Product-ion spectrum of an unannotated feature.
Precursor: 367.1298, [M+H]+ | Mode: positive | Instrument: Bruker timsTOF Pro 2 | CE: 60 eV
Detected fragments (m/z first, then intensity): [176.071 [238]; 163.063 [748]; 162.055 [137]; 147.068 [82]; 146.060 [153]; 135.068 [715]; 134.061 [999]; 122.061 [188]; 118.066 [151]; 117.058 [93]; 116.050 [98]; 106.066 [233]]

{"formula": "C20H18N2O5", "groups": "ester, lactam, benzene ring", "name": "2-oxo-1,2,3,4-tetrahydroquinolin-6-yl 2-[(2-oxo-1,2,3,4-tetrahydroquinolin-6-yl)oxy]acetate", "smiles": "O=C1CCc2cc(OCC(=O)Oc3ccc4c(c3)CCC(=O)N4)ccc2N1"}
